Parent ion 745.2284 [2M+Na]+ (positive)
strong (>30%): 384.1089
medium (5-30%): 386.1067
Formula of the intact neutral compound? C18H20ClN3O3. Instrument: Bruker timsTOF Pro 2. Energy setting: 20 eV. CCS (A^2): 283.8.
